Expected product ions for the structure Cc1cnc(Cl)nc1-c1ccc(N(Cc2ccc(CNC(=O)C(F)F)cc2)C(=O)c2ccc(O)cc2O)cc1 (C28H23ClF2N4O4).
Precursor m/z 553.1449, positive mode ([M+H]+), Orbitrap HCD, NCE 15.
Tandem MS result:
417.1288: 100 C21H20ClF2N4O+
198.0726: 63 C10H10F2NO+
137.0234: 34 C7H5O3+
553.1435: 13 C28H24ClF2N4O4+
